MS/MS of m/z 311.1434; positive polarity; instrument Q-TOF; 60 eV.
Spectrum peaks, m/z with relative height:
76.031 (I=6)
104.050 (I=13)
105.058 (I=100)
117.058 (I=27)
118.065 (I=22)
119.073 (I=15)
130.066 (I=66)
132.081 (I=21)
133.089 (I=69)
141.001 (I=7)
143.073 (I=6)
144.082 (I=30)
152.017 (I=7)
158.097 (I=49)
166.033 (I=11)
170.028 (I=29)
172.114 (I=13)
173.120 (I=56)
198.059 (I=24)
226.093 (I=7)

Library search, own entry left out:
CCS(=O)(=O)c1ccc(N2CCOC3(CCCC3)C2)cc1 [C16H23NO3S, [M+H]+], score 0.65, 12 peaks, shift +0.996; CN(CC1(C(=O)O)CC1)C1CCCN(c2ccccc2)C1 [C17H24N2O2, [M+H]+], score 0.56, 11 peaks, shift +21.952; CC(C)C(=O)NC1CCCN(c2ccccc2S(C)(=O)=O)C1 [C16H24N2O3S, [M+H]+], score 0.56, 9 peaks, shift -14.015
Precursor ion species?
[M+H]+
Molecular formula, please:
C15H22N2O3S
Determine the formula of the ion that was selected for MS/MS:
C15H23N2O3S+
Which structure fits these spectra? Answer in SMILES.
CCS(=O)(=O)c1ccc(N2CC(C(N)=O)CCC2C)cc1
